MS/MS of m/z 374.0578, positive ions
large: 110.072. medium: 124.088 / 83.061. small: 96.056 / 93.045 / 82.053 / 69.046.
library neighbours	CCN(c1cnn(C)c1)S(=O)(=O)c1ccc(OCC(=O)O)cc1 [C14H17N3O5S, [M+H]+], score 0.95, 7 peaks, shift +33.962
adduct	[M+H]+
neutral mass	373.0499
candidate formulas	C14H16ClN3O5S (+1.6 ppm), C16H7N9OS (+2.9 ppm), C11H15Cl2F2N5O3 (-4.0 ppm), C16H14ClF2NO5 (-6.3 ppm), C11H16FNO10S (+7.0 ppm); 161 CHNOPSFCl formulas within 10 ppm
formula	C14H16ClN3O5S
groups	carboxylic acid; sulfonamide; benzene ring; pyrazole; aryl chloride
smiles	CCN(c1cnn(C)c1)S(=O)(=O)c1ccc(OCC(=O)O)c(Cl)c1
instrument	Bruker timsTOF Pro 2
collision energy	60 eV
ccs	180.2
